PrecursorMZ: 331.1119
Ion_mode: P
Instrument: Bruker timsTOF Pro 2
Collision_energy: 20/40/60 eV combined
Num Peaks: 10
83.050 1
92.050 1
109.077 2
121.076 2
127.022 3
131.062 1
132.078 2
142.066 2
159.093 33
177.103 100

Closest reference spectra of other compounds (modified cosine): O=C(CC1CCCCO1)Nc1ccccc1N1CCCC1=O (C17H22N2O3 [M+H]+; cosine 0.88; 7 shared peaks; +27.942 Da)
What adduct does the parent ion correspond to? [M+H]+
Exact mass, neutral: 330.1038
Possible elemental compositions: C17H18N2O3S (+2.5 ppm), C16H20ClFO4 (+3.7 ppm), C14H17ClF2N4O (-3.9 ppm), C9H16F6N2O4 (+9.7 ppm), C15H17F3N2OS (+9.9 ppm); 75 CHNOPSFCl formulas within 10 ppm
Neutral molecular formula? C17H18N2O3S
Fragment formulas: 177.103 C10H13N2O+; 159.093 C10H11N2+; 127.022 C6H7OS+
Which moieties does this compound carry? amide; lactam; thioether; benzene ring; furan
Structure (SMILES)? Cc1occc1SCC(=O)Nc1ccccc1N1CCCC1=O
